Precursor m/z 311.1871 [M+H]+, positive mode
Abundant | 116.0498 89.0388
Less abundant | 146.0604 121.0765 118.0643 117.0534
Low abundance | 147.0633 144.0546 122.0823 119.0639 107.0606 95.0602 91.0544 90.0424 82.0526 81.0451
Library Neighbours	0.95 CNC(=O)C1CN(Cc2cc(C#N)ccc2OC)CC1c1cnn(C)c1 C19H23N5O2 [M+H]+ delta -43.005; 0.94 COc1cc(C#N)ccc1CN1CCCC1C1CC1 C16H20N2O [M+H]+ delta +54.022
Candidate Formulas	C10H24ClFN8 (+0.6 ppm), C18H22N4O (+1.5 ppm), C14H28ClFN2O2 (-8.1 ppm); 23 CHNOPSFCl formulas within 10 ppm
Formula	C18H22N4O
Fragments	146.0604 C9H8NO+, 121.0765 C7H9N2+, 118.0643 C8H8N+, 116.0498 C8H6N+, 89.0388 C7H5+
Diagnostic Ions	91.0544 = benzyl/tropylium
Rdbe	10
Smiles	COc1ccc(C#N)cc1CN(C)CC1CCc2nccn2C1
Instrument	Bruker timsTOF Pro 2
Collision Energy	60 eV
Ccs	170.4
